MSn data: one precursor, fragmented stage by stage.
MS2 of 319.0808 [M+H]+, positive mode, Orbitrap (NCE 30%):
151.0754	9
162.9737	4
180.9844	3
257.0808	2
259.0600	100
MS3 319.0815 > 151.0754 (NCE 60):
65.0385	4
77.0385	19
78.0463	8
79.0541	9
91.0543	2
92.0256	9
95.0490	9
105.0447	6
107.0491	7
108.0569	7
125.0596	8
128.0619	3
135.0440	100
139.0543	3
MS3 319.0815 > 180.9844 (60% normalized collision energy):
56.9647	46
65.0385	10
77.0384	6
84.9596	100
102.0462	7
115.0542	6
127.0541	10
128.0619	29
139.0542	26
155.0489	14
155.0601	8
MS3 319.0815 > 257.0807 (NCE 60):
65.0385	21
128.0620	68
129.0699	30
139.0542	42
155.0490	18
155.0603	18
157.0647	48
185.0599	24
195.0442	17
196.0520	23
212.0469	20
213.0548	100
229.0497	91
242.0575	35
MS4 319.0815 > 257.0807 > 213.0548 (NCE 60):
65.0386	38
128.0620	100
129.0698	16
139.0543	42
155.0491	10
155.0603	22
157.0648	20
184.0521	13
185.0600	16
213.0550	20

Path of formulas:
C16H15O7+ -(CH2O3)-> C15H13O4+ -(C2H4O)-> C13H9O3+
{"formula": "C16H14O7", "name": "AGI-B4", "smiles": "COC(=O)C1c2c(oc3cc(CO)cc(O)c3c2=O)C=CC1O"}
